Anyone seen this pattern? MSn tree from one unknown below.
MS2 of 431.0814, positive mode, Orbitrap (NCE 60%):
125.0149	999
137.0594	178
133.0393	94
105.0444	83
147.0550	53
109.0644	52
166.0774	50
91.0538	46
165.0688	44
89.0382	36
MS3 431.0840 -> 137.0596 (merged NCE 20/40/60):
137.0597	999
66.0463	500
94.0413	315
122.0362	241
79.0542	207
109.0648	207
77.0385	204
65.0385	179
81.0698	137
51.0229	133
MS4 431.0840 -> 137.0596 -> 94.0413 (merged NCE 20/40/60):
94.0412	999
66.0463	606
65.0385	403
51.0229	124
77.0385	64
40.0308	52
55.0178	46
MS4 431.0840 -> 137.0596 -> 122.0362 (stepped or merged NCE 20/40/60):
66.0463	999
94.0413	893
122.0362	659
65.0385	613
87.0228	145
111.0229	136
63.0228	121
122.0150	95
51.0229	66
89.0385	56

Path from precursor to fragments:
C21H20ClN2O4S+ -(C13H11ClN2O2S)-> C8H9O2+ -(C2H3O)-> C6H6O+
C21H20ClN2O4S+ -(C13H11ClN2O2S)-> C8H9O2+ -(CH3)-> C7H6O2+
Adduct	[M+H]+
Formula	C21H19ClN2O4S
Smiles	COc1cccc(C=NNS(=O)(=O)c2ccccc2)c1OCc1cccc(Cl)c1
